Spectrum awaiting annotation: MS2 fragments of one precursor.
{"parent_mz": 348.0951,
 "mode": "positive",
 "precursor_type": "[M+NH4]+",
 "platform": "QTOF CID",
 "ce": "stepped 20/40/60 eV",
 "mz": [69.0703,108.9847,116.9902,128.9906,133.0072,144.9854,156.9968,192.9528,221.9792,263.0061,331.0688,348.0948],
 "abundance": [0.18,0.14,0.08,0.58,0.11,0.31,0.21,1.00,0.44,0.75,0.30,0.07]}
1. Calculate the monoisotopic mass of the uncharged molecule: 330.0605
2. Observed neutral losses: H3N (ammonia from the adduct) to 331.0688
3. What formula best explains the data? C14H16ClFN2O2S
4. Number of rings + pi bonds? 7
5. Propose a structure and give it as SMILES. C(C)(C1CC1)N(CCC#N)S(=O)(=O)c1ccc(F)cc1Cl
